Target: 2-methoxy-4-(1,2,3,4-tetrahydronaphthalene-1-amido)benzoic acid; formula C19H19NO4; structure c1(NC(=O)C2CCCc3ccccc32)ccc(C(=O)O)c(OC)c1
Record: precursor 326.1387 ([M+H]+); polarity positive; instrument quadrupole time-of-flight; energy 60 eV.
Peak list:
131.0863	100
91.0549	80
150.0557	65
107.0373	47
92.0503	21
79.0428	20
135.0320	18
116.0625	17
120.0453	14
129.0702	14
115.0549	9
94.0657	7
122.0610	4
65.0398	4
77.0401	3
103.0549	2
128.0634	2
CCS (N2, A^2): 292.2
